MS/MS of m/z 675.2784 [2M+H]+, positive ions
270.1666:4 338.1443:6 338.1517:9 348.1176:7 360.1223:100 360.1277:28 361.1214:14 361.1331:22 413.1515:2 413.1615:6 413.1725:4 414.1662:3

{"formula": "C18H16FN5O", "instrument": "Bruker timsTOF Pro 2", "collision_energy": "20 eV", "ccs": "254.5"}
